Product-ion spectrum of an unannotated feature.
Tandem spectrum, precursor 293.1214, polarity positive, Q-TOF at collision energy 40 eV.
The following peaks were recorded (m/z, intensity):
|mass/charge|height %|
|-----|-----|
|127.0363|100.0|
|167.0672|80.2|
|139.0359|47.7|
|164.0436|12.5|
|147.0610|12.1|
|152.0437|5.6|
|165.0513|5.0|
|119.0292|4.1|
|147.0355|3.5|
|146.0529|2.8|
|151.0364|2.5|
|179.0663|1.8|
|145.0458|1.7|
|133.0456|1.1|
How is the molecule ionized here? [M+H]+. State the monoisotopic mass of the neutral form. 292.1136. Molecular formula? C14H14F2N4O. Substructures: amide, benzene ring, aryl fluoride. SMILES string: O=C(Cn1ccnn1)NCC1(c2ccc(F)cc2F)CC1.
